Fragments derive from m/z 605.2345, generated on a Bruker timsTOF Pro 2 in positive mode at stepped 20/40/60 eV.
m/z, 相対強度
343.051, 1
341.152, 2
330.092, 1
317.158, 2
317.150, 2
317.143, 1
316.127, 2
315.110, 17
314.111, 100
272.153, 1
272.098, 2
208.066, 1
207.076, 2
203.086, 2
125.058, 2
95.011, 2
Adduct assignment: [2M+Na]+
Determine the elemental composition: C14H17N3O4
Substructures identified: amide, morpholine, furan
2D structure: CC(C)c1nnc(C2COCCN2C(=O)c2ccoc2)o1
